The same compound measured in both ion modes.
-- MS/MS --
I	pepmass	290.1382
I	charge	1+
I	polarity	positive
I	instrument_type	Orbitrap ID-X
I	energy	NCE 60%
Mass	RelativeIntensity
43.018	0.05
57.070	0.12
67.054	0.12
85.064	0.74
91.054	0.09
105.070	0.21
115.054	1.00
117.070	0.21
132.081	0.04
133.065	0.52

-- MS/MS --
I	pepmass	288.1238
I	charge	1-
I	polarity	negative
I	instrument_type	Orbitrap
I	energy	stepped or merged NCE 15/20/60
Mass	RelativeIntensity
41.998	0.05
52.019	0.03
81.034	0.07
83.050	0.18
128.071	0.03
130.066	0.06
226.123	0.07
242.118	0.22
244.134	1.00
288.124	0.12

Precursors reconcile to 289.1309 from 290.1382 as [M+H]+, 289.1311 from 288.1238 as [M-H]-.
1. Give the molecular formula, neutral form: C16H19NO4
2. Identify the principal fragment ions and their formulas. from the [M+H]+ precursor, 133.065 C9H9O+, 117.070 C9H9+, 115.054 C9H7+, 105.070 C8H9+, 85.064 C5H9O+
3. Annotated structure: O=C(NC1(C(=O)O)CCc2ccccc21)C1CCCCO1
